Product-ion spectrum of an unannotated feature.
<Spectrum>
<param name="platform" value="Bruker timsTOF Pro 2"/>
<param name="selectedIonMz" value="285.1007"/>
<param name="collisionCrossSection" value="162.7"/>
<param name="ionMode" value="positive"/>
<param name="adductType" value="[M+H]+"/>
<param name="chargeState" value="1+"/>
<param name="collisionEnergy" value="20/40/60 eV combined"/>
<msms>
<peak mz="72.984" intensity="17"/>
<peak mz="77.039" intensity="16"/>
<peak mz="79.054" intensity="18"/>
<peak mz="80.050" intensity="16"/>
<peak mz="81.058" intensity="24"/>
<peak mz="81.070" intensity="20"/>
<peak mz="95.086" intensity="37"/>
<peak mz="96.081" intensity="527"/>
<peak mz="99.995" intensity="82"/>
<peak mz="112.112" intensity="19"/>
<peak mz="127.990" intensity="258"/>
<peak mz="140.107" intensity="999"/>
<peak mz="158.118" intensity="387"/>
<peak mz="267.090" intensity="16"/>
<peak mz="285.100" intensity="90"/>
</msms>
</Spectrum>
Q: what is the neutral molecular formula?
C13H17ClN2O3
Groups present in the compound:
carboxylic acid, amide, piperidine, aryl chloride
Candidate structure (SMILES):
O=C(O)CCC1CCCN(C(=O)c2cc(Cl)c[nH]2)C1
